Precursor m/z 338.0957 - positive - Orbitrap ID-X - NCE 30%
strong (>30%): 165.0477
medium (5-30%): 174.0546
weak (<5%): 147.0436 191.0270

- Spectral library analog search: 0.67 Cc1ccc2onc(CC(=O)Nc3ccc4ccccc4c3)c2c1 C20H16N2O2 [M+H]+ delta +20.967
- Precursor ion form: [M+H]+
- Monoisotopic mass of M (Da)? 337.0885
- Proposed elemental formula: C18H15N3O2S
- PRECURSOR_FORMULA: C18H16N3O2S+
- Assigned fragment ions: 191.0270 C9H7N2OS+; 174.0546 C10H8NO2+; 165.0477 C8H9N2S+
- Annotated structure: Cc1ccc2nc(NC(=O)Cc3noc4ccc(C)cc34)sc2c1
